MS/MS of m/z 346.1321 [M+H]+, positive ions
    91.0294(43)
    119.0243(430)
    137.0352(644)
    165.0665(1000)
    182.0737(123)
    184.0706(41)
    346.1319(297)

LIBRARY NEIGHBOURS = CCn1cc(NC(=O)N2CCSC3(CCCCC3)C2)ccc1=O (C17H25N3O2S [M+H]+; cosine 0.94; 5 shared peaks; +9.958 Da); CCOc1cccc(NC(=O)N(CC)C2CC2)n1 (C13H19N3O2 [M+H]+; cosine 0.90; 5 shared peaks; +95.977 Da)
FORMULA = C18H20ClN3O2
FRAGMENTS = 165.0665 C8H9N2O2+, 137.0352 C6H5N2O2+, 119.0243 C6H3N2O+
SMILES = C1(Cc2ccccc2Cl)CN(C(=O)Nc2ccc(=O)n(CC)c2)C1
INSTRUMENT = Bruker timsTOF Pro 2
COLLISION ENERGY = stepped 20/40/60 eV
CCS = 191.0
